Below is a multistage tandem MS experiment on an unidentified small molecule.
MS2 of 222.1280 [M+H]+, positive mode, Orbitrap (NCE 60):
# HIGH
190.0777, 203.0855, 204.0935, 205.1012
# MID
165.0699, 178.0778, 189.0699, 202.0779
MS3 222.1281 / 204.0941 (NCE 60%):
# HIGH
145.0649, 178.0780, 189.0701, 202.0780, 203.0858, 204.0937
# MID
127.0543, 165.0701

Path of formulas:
C16H16N+, minus H4N gives C16H12+
Formula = C16H15N
Smiles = CC12NC(Cc3ccccc31)c1ccccc12
